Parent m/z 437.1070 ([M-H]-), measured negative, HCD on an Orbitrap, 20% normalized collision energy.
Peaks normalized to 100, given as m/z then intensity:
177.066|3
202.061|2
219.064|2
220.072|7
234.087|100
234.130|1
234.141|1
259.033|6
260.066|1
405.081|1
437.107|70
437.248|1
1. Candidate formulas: C15H21F6N2O4P (-0.1 ppm), C12H23ClN10O2S2 (+1.7 ppm), C19H17F3N4O5 (-1.9 ppm), C25H24ClO3P (-2.0 ppm); 146 CHNOPSFCl formulas within 5 ppm
2. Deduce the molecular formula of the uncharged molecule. C19H17F3N4O5
3. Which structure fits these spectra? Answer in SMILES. C(F)(F)(F)Oc1ccc(NC(=O)Cn2c(=O)c3c(OC)c(C)cnc3n(C)c2=O)cc1
